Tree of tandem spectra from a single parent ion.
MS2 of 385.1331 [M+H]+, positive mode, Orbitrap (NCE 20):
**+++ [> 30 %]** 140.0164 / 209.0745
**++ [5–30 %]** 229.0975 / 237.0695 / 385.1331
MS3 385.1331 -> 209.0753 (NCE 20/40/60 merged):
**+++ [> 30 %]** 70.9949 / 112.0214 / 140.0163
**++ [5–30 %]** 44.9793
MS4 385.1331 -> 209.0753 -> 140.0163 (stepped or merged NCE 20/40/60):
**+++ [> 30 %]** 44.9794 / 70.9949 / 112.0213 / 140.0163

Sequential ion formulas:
C19H21N4O3S+ -(C9H8N2O2)-> C10H13N2OS+ -(C4H7N)-> C6H6NOS+
Formula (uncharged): C19H20N4O3S
Give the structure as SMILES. o1nc(-c2ccc(OC)cc2)nc1C1CCCN1C(=O)c1sc(C)nc1C
Which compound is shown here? 5-[1-(2,4-DIMETHYL-1,3-THIAZOLE-5-CARBONYL)PYRROLIDIN-2-YL]-3-(4-METHOXYPHENYL)-1,2,4-OXADIAZOLE
